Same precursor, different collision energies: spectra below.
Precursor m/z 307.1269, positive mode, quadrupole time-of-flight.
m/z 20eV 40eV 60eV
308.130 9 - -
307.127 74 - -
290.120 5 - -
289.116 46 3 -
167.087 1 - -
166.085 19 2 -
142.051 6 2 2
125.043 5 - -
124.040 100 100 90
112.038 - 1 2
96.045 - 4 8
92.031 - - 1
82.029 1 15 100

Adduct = [M+H]+
Fragments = 289.116 C13H16F3N2O2+, 166.085 C9H12NO2+, 82.029 C4H4NO+
Formula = C13H17F3N2O3
Smiles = C1CCCC(C(O)C(F)(F)F)N1C(=O)c1nc(C)oc1C
